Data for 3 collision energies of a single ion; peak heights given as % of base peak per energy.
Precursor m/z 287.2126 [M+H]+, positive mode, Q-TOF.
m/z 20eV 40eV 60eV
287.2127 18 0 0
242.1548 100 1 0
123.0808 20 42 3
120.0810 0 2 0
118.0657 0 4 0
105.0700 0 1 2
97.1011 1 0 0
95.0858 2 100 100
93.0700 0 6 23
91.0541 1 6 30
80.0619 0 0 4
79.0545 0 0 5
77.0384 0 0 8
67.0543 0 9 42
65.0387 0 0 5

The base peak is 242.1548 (C16H20NO+) when the collision energy is low and 95.0858 (C7H11+) when it is high.
FORMULA	C18H26N2O
NAME	N-({4-[(dimethylamino)methyl]phenyl}methyl)bicyclo[4.1.0]heptane-1-carboxamide
SMILES	CN(C)Cc1ccc(CNC(=O)C23CCCCC2C3)cc1
